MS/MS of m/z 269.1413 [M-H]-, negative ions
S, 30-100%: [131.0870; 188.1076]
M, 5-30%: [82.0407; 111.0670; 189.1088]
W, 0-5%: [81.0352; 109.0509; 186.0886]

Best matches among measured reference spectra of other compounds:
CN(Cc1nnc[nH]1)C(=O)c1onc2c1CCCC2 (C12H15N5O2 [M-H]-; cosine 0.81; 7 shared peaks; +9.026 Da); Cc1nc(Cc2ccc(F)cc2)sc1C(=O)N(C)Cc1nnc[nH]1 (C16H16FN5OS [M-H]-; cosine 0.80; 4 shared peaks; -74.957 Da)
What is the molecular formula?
C15H18N4O
Can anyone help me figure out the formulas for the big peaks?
188.1076 C12H14NO-, 131.0870 C10H11-, 82.0407 C3H4N3-
What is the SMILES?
Cc1cccc(C2(C(=O)N(C)Cc3nnc[nH]3)CC2)c1
Structure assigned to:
N-methyl-1-(3-methylphenyl)-N-[(4H-1,2,4-triazol-3-yl)methyl]cyclopropane-1-carboxamide
Instrument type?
Bruker timsTOF Pro 2
Collision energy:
40 eV
Collision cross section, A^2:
169.2
